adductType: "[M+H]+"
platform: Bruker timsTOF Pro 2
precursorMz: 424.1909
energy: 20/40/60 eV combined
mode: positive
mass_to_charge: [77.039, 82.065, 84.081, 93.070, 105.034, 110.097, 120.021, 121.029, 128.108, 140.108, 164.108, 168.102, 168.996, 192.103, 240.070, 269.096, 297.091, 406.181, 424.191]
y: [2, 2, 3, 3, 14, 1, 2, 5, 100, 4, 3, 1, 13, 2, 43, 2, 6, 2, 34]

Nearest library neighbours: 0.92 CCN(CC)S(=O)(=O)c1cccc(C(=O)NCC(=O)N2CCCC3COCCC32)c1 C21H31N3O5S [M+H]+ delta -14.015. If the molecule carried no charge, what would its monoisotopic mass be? 423.1828. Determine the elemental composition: C20H29N3O5S. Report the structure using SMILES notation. CCN(CC)S(=O)(=O)c1cccc(C(=O)NCC(=O)N2C3CCC2CC(O)C3)c1.
